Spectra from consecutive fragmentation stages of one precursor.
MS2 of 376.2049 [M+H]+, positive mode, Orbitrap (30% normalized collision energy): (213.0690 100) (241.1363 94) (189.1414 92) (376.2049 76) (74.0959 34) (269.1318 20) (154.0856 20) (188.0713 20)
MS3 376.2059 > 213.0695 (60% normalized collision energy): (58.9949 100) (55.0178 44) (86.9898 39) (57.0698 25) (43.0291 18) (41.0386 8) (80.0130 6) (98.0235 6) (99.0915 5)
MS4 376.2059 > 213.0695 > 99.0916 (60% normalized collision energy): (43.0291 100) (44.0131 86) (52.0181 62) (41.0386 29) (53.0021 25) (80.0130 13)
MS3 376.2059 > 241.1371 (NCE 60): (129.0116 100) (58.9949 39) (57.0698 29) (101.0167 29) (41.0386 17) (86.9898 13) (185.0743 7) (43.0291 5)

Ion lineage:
C20H30N3O2S+ -(C11H17N)-> C9H13N2O2S+ -(C4H2O2S)-> C5H11N2+
C20H30N3O2S+ -(C8H9NO)-> C12H21N2OS+
Q: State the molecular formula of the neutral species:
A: C20H29N3O2S
Q: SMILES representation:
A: C(CCC)N=C1SC(CC(=O)Nc2cccc(C)c2)C(=O)N1CCCC
